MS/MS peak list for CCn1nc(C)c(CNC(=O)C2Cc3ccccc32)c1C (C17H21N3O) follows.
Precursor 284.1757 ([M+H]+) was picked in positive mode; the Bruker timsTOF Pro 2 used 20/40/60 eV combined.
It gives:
mz 80.050 intens 23 | mz 82.066 intens 196 | mz 96.081 intens 125 | mz 103.055 intens 41 | mz 109.077 intens 326 | mz 123.092 intens 131 | mz 125.108 intens 66 | mz 137.108 intens 1000 | mz 227.155 intens 20 | mz 284.177 intens 361
CCS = 171.0
